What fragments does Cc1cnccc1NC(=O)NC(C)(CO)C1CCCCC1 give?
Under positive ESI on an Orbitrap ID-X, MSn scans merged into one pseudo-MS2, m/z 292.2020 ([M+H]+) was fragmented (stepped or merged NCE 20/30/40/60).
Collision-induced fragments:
42.034 7 C2H4N+
65.039 10 C5H5+
67.042 8 C4H5N+
80.049 6 C5H6N+
92.049 17 C6H6N+
93.045 7 C5H5N2+
94.053 7 C5H6N2+
107.060 11 C6H7N2+
108.068 9 C6H8N2+
109.076 100 C6H9N2+
135.055 48 C7H7N2O+
152.082 8 C7H10N3O+
